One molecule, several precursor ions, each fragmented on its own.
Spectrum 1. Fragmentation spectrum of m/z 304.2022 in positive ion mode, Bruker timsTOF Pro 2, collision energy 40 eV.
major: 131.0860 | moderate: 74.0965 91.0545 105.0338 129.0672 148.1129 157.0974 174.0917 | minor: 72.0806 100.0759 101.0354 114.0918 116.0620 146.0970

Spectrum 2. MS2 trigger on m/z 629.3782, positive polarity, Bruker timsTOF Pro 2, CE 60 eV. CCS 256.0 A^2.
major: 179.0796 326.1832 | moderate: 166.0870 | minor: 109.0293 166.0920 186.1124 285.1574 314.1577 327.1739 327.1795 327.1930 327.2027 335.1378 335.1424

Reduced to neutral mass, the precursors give 303.1949 from 304.2022 as [M+H]+; 303.1945 from 629.3782 as [2M+Na]+.
Which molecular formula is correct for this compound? C17H25N3O2. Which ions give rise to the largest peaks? from the [M+H]+ precursor, 174.0917 C11H12NO+; 157.0974 C7H13N2O2+; 131.0860 C10H11+; 129.0672 C5H9N2O2+; 91.0545 C7H7+. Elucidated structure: CCN(CC)C(=O)CNC(=O)N1CCC(c2ccccc2)C1.
